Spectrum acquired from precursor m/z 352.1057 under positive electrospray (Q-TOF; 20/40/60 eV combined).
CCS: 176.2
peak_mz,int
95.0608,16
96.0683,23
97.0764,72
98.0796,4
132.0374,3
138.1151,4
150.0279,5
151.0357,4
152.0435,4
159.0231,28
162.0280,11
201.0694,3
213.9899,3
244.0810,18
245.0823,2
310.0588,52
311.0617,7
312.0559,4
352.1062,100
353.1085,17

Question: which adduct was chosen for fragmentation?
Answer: [M+H]+
Question: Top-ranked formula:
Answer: C12H16F3N5O2S
Question: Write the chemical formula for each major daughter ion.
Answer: 310.0588 C9H11F3N5O2S+; 159.0231 C5H7N2O2S+; 150.0279 C4H3F3N3+; 97.0764 C5H9N2+; 95.0608 C5H7N2+
Question: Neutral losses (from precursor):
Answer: C3H6 (propene) to 310.0588
Question: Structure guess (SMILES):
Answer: C(C)(C)n1nc(C)c(S(=O)(=O)Nc2cc(C(F)(F)F)n[nH]2)c1C
